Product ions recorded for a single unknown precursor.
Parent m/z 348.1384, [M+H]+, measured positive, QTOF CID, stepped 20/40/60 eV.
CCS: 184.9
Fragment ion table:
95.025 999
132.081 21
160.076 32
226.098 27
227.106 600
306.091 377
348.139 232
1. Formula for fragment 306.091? C14H16N3O3S+
2. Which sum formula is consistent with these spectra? C17H21N3O3S
3. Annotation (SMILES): CC(C)n1nccc1C(=O)N1CCCc2cc(S(C)(=O)=O)ccc21
